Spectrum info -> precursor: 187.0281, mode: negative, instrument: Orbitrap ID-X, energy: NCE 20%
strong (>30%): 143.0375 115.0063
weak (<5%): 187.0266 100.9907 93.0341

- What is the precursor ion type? [M-H]-
- Which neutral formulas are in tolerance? C7H9ClN2O2 (+0.6 ppm), C6H9N2O3P (+1.6 ppm), C5H5FN4O3 (+4.3 ppm)
- So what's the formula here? C7H9ClN2O2
- Formula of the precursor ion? C7H8ClN2O2-
- Main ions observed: 143.0375 C6H8ClN2-; 115.0063 C4H4ClN2-
- Structure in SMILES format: CCn1ncc(Cl)c1CC(=O)O
